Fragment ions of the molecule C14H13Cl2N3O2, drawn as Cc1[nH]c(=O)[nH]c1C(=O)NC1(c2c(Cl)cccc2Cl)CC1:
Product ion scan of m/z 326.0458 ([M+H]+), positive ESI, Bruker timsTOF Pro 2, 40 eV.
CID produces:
{69.0457 22 = C3H5N2+ | 97.0410 20 = C4H5N2O+ | 115.0548 93 = C9H7+ | 125.0352 999 = C5H5N2O2+ | 131.0735 28 = C9H9N+ | 149.0158 134 = C9H6Cl+ | 150.0239 321 = C9H7Cl+ | 184.9925 199 = C9H7Cl2+ | 202.0198 179 = C9H10Cl2N+}
